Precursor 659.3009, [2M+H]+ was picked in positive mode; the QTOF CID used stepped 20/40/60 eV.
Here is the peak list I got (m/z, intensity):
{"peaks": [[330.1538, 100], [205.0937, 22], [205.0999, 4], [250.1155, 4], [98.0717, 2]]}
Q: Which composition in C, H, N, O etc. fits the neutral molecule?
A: C14H18F3N5O
Q: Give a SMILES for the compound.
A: Cc1nn(CC(F)(F)F)c(C)c1C(C)C(=O)NCc1ncc[nH]1
Q: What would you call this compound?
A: 2-[3,5-dimethyl-1-(2,2,2-trifluoroethyl)-1H-pyrazol-4-yl]-N-[(1H-imidazol-2-yl)methyl]propanamide
